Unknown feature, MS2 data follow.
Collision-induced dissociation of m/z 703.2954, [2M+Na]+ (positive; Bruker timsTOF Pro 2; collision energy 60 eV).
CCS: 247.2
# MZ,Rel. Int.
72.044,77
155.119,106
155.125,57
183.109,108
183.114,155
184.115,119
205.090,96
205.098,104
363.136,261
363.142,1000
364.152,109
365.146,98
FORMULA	C18H20N4O3
SMILES	CN(C)C(=O)N1CCC(c2nc(-c3cc4ccccc4o3)no2)CC1
NAME	4-[3-(1-benzofuran-2-yl)-1,2,4-oxadiazol-5-yl]-N,N-dimethylpiperidine-1-carboxamide
